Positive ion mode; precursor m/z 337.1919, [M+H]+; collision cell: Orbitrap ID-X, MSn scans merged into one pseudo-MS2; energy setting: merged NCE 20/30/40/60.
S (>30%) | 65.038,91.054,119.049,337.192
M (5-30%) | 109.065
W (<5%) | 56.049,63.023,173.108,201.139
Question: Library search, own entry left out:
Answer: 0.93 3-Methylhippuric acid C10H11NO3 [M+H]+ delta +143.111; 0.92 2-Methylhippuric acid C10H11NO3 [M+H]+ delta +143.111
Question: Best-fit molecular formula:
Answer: C21H24N2O2
Question: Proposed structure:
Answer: Cc1cccc(C(=O)N2CCCN(C(=O)c3cccc(C)c3)CC2)c1
Question: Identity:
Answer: 1,4-Bis(3-methylbenzoyl)-1,4-diazepane
